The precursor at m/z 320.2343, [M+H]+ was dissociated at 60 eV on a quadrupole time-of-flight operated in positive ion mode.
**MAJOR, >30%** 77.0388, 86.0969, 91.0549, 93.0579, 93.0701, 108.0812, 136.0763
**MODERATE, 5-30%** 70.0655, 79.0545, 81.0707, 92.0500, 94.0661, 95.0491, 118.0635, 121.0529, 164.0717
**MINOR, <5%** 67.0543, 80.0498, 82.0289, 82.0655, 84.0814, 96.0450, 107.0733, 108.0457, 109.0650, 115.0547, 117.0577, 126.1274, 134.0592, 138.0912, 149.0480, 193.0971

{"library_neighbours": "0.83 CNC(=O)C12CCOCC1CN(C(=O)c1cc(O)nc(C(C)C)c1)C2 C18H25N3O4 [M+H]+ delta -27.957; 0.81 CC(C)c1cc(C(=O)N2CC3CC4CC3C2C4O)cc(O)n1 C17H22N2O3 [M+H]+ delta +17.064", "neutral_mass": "319.2260", "formula": "C18H29N3O2", "precursor_ion": "C18H30N3O2+", "diagnostic_ions": "70.0655 = pyrrolinium (proline/pyrrolidine immonium)", "smiles": "CCN(CC)CC1CCN(C(=O)c2cc(O)nc(C(C)C)c2)C1"}
